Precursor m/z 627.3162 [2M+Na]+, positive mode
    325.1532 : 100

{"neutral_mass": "302.1630", "formula": "C17H22N2O3", "instrument": "Bruker timsTOF Pro 2", "collision_energy": "40 eV", "ccs": "247.4"}
